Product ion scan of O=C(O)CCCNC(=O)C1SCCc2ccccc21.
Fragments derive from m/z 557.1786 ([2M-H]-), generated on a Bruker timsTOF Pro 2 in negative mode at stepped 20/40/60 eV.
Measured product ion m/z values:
(102.0557 : 158), (149.0431 : 71), (278.0852 : 999)
